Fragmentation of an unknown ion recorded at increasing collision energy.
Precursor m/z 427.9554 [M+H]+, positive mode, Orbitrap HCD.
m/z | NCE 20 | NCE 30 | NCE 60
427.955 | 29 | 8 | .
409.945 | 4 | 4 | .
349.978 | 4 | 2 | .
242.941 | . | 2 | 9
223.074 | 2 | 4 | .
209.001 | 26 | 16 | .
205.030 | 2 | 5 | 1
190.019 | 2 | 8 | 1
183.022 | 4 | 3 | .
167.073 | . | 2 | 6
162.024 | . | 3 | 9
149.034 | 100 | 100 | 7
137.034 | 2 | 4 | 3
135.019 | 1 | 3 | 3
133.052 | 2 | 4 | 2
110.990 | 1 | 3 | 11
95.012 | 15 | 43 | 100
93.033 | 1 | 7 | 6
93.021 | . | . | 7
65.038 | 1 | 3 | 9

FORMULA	C14H10IN3O3S
NAME	2-{[5-(2-furyl)-1,3,4-oxadiazol-2-yl]sulfanyl}-N-(4-iodophenyl)acetamide
SMILES	O=C(CSc1nnc(-c2ccco2)o1)Nc1ccc(I)cc1
